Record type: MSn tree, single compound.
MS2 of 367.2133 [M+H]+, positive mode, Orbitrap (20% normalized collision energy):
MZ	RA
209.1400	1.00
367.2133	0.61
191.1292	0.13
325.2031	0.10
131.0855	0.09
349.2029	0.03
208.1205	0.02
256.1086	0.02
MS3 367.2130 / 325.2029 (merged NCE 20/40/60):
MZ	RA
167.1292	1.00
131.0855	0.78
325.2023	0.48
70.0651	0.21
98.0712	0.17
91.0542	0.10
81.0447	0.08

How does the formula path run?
C21H27N4O2+, minus C2H2O gives C19H25N4O+
Composition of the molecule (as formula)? C21H26N4O2
Proposed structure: CC(=O)Nc1cn[nH]c1C1CCCN(C(=O)C2CCCc3ccccc32)C1
What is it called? N-{3-[1-(1,2,3,4-tetrahydronaphthalene-1-carbonyl)piperidin-3-yl]-1H-pyrazol-4-yl}acetamide
